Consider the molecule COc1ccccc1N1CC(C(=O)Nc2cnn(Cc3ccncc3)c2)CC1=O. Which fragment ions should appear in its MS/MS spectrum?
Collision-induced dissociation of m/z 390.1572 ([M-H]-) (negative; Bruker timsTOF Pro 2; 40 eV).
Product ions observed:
mz | Abundance
255.090 | 1000
227.094 | 384
163.038 | 378
135.043 | 449
135.007 | 75
108.021 | 229
98.025 | 36
Collision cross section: 214.9
